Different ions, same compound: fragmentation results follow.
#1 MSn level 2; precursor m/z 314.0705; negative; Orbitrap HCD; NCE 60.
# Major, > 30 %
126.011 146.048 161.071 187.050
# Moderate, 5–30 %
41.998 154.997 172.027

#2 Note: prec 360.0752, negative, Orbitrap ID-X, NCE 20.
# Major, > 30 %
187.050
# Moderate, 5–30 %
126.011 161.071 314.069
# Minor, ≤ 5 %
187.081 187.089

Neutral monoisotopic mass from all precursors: 315.0778 from 314.0705 as [M-H]-; 315.0770 from 360.0752 as [M+HCOO]-.
{"formula": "C16H14ClN3O2", "fragments": "from the [M+HCOO]- precursor, 314.069 C16H13ClN3O2-, 187.050 C10H7N2O2-, 161.071 C9H9N2O-, 126.011 C6H5ClN-", "smiles": "c1c(NC(=O)Nc2cccc(Cl)c2)ccc2c1CC(=O)N2C"}
